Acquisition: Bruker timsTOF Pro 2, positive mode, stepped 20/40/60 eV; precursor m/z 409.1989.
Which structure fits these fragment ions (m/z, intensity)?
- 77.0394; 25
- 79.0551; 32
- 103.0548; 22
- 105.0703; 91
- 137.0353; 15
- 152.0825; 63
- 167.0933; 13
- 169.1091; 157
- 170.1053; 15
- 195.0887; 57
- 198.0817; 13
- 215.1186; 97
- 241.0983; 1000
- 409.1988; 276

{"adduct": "[M+H]+", "formula": "C21H24N6O3", "smiles": "Cc1ccc(Oc2ccc(NC(=O)N3CCC(c4nc(=O)[nH][nH]4)CC3)cn2)cc1C"}
